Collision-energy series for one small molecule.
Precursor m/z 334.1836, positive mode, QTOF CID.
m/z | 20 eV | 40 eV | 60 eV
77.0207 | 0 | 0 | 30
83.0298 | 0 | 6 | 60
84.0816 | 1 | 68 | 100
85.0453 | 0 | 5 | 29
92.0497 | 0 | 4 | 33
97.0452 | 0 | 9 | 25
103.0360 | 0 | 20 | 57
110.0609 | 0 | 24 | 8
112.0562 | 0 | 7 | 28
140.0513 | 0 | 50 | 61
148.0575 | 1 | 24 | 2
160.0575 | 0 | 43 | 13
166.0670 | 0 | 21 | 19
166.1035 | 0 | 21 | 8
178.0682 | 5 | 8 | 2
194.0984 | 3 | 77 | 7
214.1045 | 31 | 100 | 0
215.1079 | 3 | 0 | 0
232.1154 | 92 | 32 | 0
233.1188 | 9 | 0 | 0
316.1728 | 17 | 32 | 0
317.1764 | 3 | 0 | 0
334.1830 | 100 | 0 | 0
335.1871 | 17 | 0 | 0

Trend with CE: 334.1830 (C16H26F2NO4+) dominant early, 84.0816 (C5H10N+) dominant late.
Q: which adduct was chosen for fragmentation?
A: [M+H]+
Q: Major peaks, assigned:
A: 316.1728 C16H24F2NO3+, 232.1154 C11H16F2NO2+, 214.1045 C11H14F2NO+, 194.0984 C8H14F2NO2+, 166.1035 C7H14F2NO+, 166.0670 C6H10F2NO2+, 160.0575 C7H8F2NO+, 148.0575 C6H8F2NO+
Q: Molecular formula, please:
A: C16H25F2NO4
Q: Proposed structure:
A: O=C(N1CCC(OCC2CCOC2)CC1)C(F)(F)C1(O)CCC1
Q: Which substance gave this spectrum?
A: 2,2-difluoro-2-(1-hydroxycyclobutyl)-1-{4-[(oxolan-3-yl)methoxy]piperidin-1-yl}ethan-1-one
